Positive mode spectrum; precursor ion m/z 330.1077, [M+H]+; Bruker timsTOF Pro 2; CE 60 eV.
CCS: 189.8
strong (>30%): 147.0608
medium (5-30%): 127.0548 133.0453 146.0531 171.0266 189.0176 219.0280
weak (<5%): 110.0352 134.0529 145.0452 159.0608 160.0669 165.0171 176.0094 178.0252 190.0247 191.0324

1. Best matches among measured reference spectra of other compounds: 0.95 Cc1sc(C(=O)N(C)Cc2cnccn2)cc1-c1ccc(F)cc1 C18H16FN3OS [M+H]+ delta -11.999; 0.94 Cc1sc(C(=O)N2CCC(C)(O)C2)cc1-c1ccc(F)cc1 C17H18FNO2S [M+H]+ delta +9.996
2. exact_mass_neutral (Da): 329.0998
3. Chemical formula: C17H16FN3OS
4. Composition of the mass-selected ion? C17H17FN3OS+
5. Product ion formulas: 219.0280 C12H8FOS+, 189.0176 C11H6FS+, 171.0266 C11H7S+
6. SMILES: C(=O)(Nc1cnn(CC)c1)c1cc(-c2ccc(F)cc2)c(C)s1
